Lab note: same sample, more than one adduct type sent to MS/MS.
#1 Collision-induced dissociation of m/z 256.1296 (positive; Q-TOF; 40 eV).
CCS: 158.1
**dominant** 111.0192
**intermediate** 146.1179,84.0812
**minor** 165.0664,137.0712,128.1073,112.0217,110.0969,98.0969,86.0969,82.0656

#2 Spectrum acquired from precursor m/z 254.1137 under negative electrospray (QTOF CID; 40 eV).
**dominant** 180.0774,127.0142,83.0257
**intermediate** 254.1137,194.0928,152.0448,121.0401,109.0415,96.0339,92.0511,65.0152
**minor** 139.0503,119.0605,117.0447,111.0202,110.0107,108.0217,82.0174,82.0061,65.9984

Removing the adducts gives 255.1223 from 256.1296 as [M+H]+, 255.1210 from 254.1137 as [M-H]-.
- Based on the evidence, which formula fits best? C11H17N3O4
- Interpreted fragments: from the [M-H]- precursor, 194.0928 C9H12N3O2-, 180.0774 C8H10N3O2-, 92.0511 C6H6N-, 83.0257 C3H3N2O-, 65.0152 C3HN2-
- Name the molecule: 5-[6-(hydroxymethyl)-2,2-dimethylmorpholine-4-carbonyl]-2,3-dihydro-1H-pyrazol-3-one
- Identify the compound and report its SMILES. CC1(C)CN(C(=O)c2cc(=O)[nH][nH]2)CC(CO)O1
